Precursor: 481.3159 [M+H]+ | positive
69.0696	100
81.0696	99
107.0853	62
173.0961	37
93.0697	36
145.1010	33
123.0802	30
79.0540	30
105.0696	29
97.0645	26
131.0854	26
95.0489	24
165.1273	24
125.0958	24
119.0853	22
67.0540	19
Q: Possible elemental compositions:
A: C27H44O7 (-0.2 ppm), C27H48Cl2F2 (-3.1 ppm), C15H39F3N10O4 (-4.5 ppm); 43 CHNOPSFCl formulas within 5 ppm
Q: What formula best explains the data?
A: C27H44O7
Q: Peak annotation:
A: 107.0853 C8H11+; 81.0696 C6H9+; 69.0696 C5H9+
Q: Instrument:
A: Orbitrap ID-X
Q: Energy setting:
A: 60% (normalized)
